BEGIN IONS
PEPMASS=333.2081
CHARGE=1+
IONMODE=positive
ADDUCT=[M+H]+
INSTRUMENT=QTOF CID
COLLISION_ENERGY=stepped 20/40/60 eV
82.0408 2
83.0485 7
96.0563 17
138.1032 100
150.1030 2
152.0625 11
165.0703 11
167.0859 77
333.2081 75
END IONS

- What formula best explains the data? C21H24N4
- RDBE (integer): 12
- Output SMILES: c1ccccc1-c1ccc(CNCc2nnc3n2CCCCC3)cc1
